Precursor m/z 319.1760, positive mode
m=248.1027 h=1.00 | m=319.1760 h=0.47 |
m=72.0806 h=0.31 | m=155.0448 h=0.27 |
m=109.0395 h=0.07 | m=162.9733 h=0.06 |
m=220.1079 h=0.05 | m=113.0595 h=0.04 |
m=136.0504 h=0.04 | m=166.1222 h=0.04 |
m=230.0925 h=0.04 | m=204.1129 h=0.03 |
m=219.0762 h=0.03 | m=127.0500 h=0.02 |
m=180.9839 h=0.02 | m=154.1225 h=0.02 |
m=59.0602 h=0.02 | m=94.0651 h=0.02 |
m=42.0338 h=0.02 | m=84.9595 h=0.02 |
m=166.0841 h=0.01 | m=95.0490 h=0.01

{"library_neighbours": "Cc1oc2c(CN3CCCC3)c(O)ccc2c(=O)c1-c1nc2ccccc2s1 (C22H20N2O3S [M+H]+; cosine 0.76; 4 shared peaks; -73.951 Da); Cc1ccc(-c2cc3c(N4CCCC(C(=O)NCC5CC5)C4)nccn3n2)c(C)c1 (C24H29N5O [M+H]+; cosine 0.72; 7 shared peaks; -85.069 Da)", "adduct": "[M+H]+", "formula": "C16H22N4O3", "groups": "amide; methoxy; piperidine; pyrrolidine; pyrimidine", "smiles": "COc1cc(C(=O)N2CCCC(C(=O)N3CCCC3)C2)ncn1", "instrument": "Orbitrap ID-X", "collision_energy": "NCE 30"}
